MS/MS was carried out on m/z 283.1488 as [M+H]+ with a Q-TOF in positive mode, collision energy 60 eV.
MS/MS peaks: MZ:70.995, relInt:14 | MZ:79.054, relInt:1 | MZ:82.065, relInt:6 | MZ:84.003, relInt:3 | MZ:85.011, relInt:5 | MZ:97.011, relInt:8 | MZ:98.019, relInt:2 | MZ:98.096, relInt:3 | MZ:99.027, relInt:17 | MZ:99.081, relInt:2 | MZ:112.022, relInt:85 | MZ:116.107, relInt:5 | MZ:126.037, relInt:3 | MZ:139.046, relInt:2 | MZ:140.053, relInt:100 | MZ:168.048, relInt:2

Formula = C14H22N2O2S
Smiles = Cc1nc(CCCC(=O)N2CCC(CCO)C2)cs1
